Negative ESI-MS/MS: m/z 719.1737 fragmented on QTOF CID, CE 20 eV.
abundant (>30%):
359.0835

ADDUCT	[2M-H]-
FORMULA	C15H21ClN2O4S
